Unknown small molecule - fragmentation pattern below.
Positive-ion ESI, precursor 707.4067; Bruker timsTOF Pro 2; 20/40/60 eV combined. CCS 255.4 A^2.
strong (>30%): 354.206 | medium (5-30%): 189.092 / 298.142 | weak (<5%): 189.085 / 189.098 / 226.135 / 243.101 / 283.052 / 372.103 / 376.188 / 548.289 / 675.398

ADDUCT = [2M+H]+
FORMULA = C22H27NO3
SMILES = CC(C)(C)c1ccc(O)c(NC(=O)c2cccc(C3CCCOC3)c2)c1
